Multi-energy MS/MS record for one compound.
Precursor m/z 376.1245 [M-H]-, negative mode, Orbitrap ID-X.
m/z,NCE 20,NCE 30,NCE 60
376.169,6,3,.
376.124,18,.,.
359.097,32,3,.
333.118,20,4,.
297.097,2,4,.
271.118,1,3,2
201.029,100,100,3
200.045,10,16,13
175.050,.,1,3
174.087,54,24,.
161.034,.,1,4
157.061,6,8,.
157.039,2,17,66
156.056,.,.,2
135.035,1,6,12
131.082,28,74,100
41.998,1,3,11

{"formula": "C16H19N5O6", "class": "Organic acids and derivatives / Carboxylic acids and derivatives", "smiles": "NC(=O)NCCCC(NC(=O)Cn1c(=O)[nH]c2ccccc2c1=O)C(=O)O"}
